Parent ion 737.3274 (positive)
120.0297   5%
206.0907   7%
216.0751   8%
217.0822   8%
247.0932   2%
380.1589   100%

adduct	[2M+Na]+
formula	C19H23N3O4
smiles	COC1CC(c2nnc(C)o2)N(C(=O)COc2ccc3c(c2)CCC3)C1
instrument	Bruker timsTOF Pro 2
collision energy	60 eV
ccs	266.6
